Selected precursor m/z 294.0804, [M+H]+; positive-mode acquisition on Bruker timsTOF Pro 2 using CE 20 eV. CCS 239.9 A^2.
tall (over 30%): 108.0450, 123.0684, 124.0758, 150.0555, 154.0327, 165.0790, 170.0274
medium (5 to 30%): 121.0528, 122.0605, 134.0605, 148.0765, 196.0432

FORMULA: C14H15NO4S
SMILES: COc1ccccc1NC(=O)CS(=O)c1ccoc1C
